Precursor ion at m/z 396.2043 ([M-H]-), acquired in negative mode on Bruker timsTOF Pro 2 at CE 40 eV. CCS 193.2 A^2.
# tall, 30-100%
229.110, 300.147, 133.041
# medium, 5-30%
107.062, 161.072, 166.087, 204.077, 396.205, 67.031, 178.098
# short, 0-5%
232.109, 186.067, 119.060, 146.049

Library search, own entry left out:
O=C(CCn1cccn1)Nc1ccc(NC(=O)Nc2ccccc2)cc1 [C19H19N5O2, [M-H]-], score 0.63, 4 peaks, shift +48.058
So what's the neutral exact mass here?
397.2114
Formula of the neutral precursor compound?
C21H27N5O3
Top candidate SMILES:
CC(NC(=O)C1CCCC1)C(=O)Nc1cccc(NC(=O)C(C)n2cccn2)c1
Structure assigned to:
2-(cyclopentylformamido)-N-{3-[2-(1H-pyrazol-1-yl)propanamido]phenyl}propanamide
